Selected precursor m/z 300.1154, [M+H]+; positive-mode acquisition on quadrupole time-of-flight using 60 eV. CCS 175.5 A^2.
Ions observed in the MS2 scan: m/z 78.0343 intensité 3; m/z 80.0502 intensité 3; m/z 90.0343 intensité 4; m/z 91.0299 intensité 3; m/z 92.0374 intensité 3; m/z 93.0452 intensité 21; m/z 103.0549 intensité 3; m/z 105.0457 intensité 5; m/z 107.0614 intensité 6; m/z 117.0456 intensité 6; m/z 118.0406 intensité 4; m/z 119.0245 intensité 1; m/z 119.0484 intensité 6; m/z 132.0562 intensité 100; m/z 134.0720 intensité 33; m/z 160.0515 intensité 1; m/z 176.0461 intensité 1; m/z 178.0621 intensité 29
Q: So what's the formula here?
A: C16H14FN3O2
Q: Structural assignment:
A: CC(OC(=O)c1cnc2c(c1)ncn2C)c1ccccc1F
Q: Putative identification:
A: 1-(2-fluorophenyl)ethyl 3-methyl-3H-imidazo[4,5-b]pyridine-6-carboxylate
